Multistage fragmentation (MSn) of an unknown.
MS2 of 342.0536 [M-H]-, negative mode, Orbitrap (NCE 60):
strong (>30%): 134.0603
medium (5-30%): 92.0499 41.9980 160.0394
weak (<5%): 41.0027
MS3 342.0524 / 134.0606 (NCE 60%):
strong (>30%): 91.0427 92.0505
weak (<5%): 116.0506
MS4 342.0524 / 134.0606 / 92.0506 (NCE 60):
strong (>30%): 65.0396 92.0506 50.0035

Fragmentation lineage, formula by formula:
C18H13ClNO4-, minus C10H5ClO3 gives C8H8NO-, minus C2H2O gives C6H6N-
Chemical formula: C18H14ClNO4. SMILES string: CC(=O)c1ccc(NC(=O)C2Cc3ccc(Cl)cc3C(=O)O2)cc1.
